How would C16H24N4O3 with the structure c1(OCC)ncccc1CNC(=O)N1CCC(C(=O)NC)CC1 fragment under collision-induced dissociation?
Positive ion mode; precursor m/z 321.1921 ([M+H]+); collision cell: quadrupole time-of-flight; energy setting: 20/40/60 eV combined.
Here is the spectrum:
strong (>30%): 169.0969 136.0821 136.0756 112.0755 108.0441 78.0341
medium (5-30%): 94.0646 84.0825 80.0512
weak (<5%): 247.0911 202.0595
Collision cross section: 165.1
